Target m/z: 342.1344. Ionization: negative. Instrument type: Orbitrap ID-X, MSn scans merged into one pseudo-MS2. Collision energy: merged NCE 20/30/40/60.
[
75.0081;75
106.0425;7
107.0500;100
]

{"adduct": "[M-H]-", "neutral_mass": "343.1420", "formula": "C19H21NO5", "fragments": "107.0500 C7H7O-, 106.0425 C7H6O-", "smiles": "Cc1ccccc1OCC(=O)NCC(C)(O)c1ccc2c(c1)OCO2"}
